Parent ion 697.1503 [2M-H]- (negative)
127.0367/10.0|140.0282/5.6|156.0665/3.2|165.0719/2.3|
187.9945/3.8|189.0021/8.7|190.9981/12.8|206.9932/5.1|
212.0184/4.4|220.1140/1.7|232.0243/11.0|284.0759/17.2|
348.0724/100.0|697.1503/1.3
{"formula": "C14H17F2NO5S", "fragments": "212.0184 C9H7FNO2S-", "smiles": "c1c(F)c(C)cc(F)c1S(=O)(=O)N1CC(C)(C)OCC1C(=O)O", "name": "4-(2,5-difluoro-4-methylbenzenesulfonyl)-6,6-dimethylmorpholine-3-carboxylic acid", "instrument": "Bruker timsTOF Pro 2", "collision_energy": "20/40/60 eV combined", "ccs": "232.4"}
